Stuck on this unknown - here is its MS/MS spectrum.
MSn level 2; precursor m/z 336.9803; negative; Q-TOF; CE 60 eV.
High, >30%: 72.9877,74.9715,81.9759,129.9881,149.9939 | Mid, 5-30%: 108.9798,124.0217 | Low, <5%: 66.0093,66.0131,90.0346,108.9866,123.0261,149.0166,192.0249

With [M-H]- as the ion type, we get M = 336.9803 + 1.0073 = 337.9876.
Mass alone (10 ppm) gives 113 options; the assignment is C10H9ClF2N4OS2, error +0.4 ppm, RDBE 7.
Diagnostic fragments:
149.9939 C3H2F2N3S-, loss of C7H6ClNOS
129.9881 C3HFN3S-, loss of C7H7ClFNOS
124.0217 C6H6NS-, loss of C4H2ClF2N3OS
Cleavage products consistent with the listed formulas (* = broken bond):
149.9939 *Nc1nnc(C(F)F)s1
124.0217 *NC(C)c1ccc(*)s1
The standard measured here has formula C10H9ClF2N4OS2 and structure CC(NC(=O)Nc1nnc(C(F)F)s1)c1ccc(Cl)s1.
